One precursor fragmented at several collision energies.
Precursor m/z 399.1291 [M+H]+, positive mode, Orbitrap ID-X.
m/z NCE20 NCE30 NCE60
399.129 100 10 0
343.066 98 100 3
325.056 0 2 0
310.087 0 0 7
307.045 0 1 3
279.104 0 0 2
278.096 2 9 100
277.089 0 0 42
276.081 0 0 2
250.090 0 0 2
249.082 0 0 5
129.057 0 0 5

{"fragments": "343.066 C16H12FN4O2S+, 277.089 C16H10FN4+", "formula": "C20H19FN4O2S", "class": "Quinolines and derivatives / Aminoquinolines and derivatives", "smiles": "CC(C)(C)S(=O)(=O)c1ccc2nccc(Nc3n[nH]c4ccc(F)cc34)c2c1"}
